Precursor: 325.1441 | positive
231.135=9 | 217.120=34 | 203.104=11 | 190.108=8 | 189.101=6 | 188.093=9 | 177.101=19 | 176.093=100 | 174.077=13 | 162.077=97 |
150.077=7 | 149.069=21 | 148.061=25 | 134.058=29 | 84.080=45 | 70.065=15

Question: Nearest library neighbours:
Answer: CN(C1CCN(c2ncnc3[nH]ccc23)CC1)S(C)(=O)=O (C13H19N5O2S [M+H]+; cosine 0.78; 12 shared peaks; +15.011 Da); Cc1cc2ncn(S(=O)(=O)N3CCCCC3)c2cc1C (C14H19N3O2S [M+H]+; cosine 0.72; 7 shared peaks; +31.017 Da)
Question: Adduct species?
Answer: [M+H]+
Question: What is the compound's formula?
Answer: C13H20N6O2S
Question: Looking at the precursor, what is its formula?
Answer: C13H21N6O2S+
Question: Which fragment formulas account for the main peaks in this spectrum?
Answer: 176.093 C8H10N5+, 162.077 C7H8N5+, 84.080 C5H10N+
Question: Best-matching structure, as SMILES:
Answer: CN(C1CCN(c2ncnc3ncn(C)c23)CC1)S(C)(=O)=O
Question: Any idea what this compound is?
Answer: N-methyl-N-[1-(7-methyl-7H-purin-6-yl)piperidin-4-yl]methanesulfonamide
Question: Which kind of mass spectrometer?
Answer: Orbitrap ID-X
Question: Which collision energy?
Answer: 60% (normalized)
